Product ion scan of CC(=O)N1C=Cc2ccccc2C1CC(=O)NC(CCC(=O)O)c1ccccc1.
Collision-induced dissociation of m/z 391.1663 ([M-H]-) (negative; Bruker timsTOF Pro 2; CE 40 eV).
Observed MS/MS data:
104.0509 6 C7H6N-
117.0714 5 C9H9-
132.0446 3 C8H6NO-
143.0500 4 C10H7O-
144.0811 4 C10H10N-
145.0664 2 C10H9O-
147.0696 5 C9H9NO-
148.0765 15 C9H10NO-
160.0771 29 C10H10NO-
170.0614 5 C11H8NO-
176.1082 45 C11H14NO-
178.0879 100 C10H12NO2-
202.0868 9 C12H12NO2-
220.0988 15 C12H14NO3-
250.1240 3 C17H16NO-
278.1552 17 C19H20NO-
349.1535 5 C21H21N2O3-
